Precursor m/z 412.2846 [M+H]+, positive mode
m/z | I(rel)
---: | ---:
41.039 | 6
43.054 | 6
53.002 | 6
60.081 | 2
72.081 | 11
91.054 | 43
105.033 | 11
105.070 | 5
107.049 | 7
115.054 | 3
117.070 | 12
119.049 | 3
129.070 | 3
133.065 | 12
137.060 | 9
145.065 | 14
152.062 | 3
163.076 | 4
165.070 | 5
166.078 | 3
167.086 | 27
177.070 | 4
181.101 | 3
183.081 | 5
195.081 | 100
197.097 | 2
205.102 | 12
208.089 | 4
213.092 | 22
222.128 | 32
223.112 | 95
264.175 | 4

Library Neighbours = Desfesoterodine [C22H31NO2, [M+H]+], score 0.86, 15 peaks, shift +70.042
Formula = C26H37NO3
Fragments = 223.112 C16H15O+; 195.081 C14H11O+; 91.054 C7H7+
Name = Fesoterodine
Smiles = CC(C)C(=O)Oc1ccc(CO)cc1C(CCN(C(C)C)C(C)C)c1ccccc1
Instrument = Orbitrap ID-X
Collision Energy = 60% (normalized)
